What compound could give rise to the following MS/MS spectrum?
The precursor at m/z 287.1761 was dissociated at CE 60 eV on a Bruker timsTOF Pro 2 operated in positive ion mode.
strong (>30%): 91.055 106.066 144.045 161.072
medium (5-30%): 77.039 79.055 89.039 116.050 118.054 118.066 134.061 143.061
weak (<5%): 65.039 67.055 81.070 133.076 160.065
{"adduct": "[M+H]+", "formula": "C17H22N2O2", "groups": "alcohol; benzene ring; pyrimidine", "smiles": "Cc1ccc2ncn(CC(O)CC3CCCC3)c(=O)c2c1", "name": "3-(3-cyclopentyl-2-hydroxypropyl)-6-methyl-3,4-dihydroquinazolin-4-one"}
